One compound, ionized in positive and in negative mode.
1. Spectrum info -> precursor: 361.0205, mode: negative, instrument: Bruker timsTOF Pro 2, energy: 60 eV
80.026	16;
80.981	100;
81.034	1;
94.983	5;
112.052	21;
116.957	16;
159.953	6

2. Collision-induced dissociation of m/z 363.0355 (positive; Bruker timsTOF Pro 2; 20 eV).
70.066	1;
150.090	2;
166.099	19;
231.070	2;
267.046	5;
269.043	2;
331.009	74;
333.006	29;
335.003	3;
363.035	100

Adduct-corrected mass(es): 362.0278 from 361.0205 as [M-H]-, 362.0282 from 363.0355 as [M+H]+.
formula	C12H15ClN4O3S2
fragments	from the [M-H]- precursor, 159.953 C4H2NO2S2-; 116.957 C4H2ClS-; 112.052 C4H6N3O-; 80.981 C4HS-; 80.026 C3H2N3-
smiles	COCc1nc2n(n1)CCCC2NS(=O)(=O)c1ccc(Cl)s1
